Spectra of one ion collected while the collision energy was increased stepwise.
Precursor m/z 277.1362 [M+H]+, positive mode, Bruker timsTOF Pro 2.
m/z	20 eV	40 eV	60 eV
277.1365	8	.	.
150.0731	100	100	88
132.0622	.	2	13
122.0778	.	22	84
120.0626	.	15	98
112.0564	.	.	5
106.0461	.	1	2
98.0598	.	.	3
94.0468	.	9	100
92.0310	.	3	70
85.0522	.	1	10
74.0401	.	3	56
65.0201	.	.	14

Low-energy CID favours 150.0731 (C6H10F2NO+), whereas high-energy CID favours 94.0468 (C3H6F2N+).
{"fragments": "150.0731 C6H10F2NO+, 132.0622 C6H8F2N+, 122.0778 C5H10F2N+, 120.0626 C5H8F2N+, 94.0468 C3H6F2N+, 92.0310 C3H4F2N+, 74.0401 C3H5FN+, 65.0201 C2H3F2+", "formula": "C12H18F2N2O3", "smiles": "C1(C(=O)NC2C3COCC32)COCCN1CC(F)F"}
